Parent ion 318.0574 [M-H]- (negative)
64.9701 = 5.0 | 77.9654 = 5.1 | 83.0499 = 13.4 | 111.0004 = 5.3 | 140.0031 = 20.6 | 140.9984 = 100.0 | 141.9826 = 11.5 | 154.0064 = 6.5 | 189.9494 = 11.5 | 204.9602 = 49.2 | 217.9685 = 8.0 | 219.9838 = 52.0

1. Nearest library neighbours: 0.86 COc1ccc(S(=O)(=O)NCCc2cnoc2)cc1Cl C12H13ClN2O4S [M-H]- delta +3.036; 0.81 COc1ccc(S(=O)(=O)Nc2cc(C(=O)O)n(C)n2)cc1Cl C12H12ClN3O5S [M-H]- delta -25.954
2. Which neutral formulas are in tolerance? C13H18ClNO4S (+0.5 ppm), C17H12F3NS (+1.3 ppm), C9H8F3N7O3 (+1.9 ppm), C9H19FNO6PS (-2.5 ppm), C8H13ClF3N5O3 (-3.8 ppm); 38 CHNOPSFCl formulas within 5 ppm
3. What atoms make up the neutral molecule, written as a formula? C13H18ClNO4S
4. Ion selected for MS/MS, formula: C13H17ClNO4S-
5. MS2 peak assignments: 219.9838 C7H7ClNO3S-, 189.9494 C6H3ClO3S-, 83.0499 C5H7O-
6. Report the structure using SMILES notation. c1(S(=O)(=O)NCCC(O)C2CC2)ccc(OC)c(Cl)c1
7. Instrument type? Orbitrap ID-X
8. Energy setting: NCE 60%
